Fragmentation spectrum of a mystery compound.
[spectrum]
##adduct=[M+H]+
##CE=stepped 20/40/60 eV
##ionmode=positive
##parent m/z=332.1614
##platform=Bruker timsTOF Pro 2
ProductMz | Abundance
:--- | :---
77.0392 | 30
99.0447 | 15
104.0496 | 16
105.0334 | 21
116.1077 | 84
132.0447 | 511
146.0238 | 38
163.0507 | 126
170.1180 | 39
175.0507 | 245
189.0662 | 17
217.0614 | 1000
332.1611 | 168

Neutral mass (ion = [M+H]+): 332.1614 - 1.0073 = 331.1541 Da.
10 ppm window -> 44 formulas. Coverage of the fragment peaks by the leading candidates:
C10H21N9O2S +0.7 ppm, 85%
C17H21N3O4 +2.8 ppm, 99%
C15H23F2N3OS +3.4 ppm, 76%
C10H18FN9O3 +7.4 ppm, 85%
Selected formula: C17H21N3O4 (error +2.8 ppm, RDBE 9).
Assign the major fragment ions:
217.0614 C11H9N2O3+, loss of C6H13NO
175.0507 C9H7N2O2+, loss of C8H15NO2
170.1180 C9H16NO2+, loss of C8H6N2O2
163.0507 C8H7N2O2+, loss of C9H15NO2
146.0238 C8H4NO2+, loss of C9H18N2O2
116.1077 C6H14NO+, loss of C11H8N2O3
Substructures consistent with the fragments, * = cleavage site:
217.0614 *C(=O)CCn1c(=O)[nH]c(=O)c2ccccc21
175.0507 *Cn1c(=O)[nH]c(=O)c2ccccc21
170.1180 *CCC(=O)N1CCOC(CC)C1
163.0507 *n1c(=O)[nH]c(=O)c2ccccc21
Candidate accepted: CCC1CN(C(=O)CCn2c(=O)[nH]c(=O)c3ccccc32)CCO1, C17H21N3O4.
